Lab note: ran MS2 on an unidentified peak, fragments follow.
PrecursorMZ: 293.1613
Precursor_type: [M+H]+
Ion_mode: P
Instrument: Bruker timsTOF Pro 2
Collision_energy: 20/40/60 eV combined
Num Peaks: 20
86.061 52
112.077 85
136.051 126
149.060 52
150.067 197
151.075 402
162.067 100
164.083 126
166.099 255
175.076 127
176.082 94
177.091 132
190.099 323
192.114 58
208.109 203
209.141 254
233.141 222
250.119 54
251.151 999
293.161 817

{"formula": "C14H20N4O3", "groups": "amide; methoxy; aniline nitrogen; pyridine; piperazine", "smiles": "c1(N2CCN(C(C)=O)CC2)nc(OC)ccc1NC(C)=O", "name": "N-[2-(4-acetylpiperazin-1-yl)-6-methoxypyridin-3-yl]acetamide"}
